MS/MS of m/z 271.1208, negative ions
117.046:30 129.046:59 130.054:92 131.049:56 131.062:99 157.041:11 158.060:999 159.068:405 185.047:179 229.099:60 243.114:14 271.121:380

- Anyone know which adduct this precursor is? [M-H]-
- Formula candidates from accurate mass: C6H18ClFN8O (+1.7 ppm), C14H16N4O2 (+2.8 ppm), C10H21FO7 (+3.5 ppm), C11H20ClF3N2 (+5.0 ppm), C11H22F2O3S (+8.5 ppm); 19 CHNOPSFCl formulas within 10 ppm
- Elemental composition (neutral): C14H16N4O2
- Peak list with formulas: 185.047 C9H5N4O-; 159.068 C8H7N4-; 158.060 C10H8NO-; 131.049 C9H7O-; 129.046 C8H5N2-
- What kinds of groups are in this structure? amide; benzene ring
- Can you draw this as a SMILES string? O=C(Nc1ccc(-c2nnc[nH]2)cc1)C1CCOCC1
- Instrument: Bruker timsTOF Pro 2
- Energy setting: 40 eV
- Collision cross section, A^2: 169.7
